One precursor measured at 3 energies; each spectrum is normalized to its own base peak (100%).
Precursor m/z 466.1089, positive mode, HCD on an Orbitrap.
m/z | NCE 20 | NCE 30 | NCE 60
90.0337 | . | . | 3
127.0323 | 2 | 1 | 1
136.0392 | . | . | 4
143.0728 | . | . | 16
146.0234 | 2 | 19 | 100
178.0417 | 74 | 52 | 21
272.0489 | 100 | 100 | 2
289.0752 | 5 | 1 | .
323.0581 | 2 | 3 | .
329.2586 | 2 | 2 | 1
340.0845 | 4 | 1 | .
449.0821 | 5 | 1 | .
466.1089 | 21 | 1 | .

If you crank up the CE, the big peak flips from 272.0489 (C13H10N3O2S+) to 146.0234 (C8H4NO2+).
Give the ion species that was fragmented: [M+H]+. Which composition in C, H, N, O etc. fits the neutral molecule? C23H20ClN5O2S. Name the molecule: N-(3-{[2-(5-CHLORO-1H-INDOL-3-YL)ETHYL]CARBAMOYL}PHENYL)-5-CYCLOPROPYL-1,3,4-THIADIAZOLE-2-CARBOXAMIDE. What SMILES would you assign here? O=C(NCCc1c[nH]c2ccc(Cl)cc12)c1cccc(NC(=O)c2nnc(C3CC3)s2)c1.
